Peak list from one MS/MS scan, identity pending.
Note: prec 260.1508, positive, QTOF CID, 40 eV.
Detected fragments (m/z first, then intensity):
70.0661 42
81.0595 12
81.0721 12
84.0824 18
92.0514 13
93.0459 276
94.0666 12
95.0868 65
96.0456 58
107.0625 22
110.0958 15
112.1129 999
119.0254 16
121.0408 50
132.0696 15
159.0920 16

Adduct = [M+H]+
Formula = C13H17N5O
Smiles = CC1CCCC(C)N1C(=O)c1ccc2nnnn2c1
